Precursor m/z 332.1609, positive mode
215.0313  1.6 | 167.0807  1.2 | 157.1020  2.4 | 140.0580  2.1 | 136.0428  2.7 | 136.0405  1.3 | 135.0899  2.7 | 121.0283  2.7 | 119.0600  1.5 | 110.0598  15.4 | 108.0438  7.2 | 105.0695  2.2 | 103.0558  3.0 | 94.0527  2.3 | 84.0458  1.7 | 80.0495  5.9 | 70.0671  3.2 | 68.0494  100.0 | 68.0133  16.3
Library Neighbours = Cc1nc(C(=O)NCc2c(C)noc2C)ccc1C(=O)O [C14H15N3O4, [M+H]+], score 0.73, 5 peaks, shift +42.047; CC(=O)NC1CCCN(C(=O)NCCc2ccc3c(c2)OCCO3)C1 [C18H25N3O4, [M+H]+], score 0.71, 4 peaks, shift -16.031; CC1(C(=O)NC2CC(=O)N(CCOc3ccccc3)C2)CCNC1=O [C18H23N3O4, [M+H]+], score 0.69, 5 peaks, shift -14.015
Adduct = [M+H]+
Formula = C17H21N3O4
Fragments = 110.0598 C6H8NO+, 108.0438 C6H6NO+, 80.0495 C5H6N+, 70.0671 C4H8N+, 68.0494 C4H6N+, 68.0133 C3H2NO+
Diagnostic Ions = 70.0671 = pyrrolinium (proline/pyrrolidine immonium)
Smiles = Cc1noc(C)c1COC1CCN(C(=O)c2conc2C2CC2)C1
Instrument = Bruker timsTOF Pro 2
Collision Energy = 60 eV
Ccs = 169.3
